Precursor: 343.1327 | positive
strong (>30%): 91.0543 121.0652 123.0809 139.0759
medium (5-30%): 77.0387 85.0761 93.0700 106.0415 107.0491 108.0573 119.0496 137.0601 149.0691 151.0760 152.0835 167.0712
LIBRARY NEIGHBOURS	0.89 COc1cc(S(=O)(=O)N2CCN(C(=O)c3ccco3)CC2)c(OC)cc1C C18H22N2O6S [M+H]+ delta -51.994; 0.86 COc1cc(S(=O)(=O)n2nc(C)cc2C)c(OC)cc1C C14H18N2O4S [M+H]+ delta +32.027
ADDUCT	[M+H]+
FORMULA	C15H22N2O5S
PRECURSOR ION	C15H23N2O5S+
FRAGMENTS	152.0835 C9H12O2+; 139.0759 C8H11O2+; 123.0809 C8H11O+; 121.0652 C8H9O+; 91.0543 C7H7+
SMILES	COc1cc(S(=O)(=O)N2CCN(C(C)=O)CC2)c(OC)cc1C
INSTRUMENT	Bruker timsTOF Pro 2
COLLISION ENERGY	40 eV
CCS	178.9
